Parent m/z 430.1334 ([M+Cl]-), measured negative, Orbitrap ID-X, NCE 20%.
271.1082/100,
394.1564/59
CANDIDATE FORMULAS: C18H21N9S (-0.2 ppm), C22H22FN3O3 (-1.3 ppm), C13H28ClF2N3O6 (+1.3 ppm), C25H21N3O2 (+1.6 ppm), C15H27F2N5OS2 (+3.8 ppm); 49 CHNOPSFCl formulas within 5 ppm
FORMULA: C22H22FN3O3
SMILES: O=C(Nc1ccc(CN2CCCC2=O)cc1)C1CC(=O)N(c2ccccc2F)C1
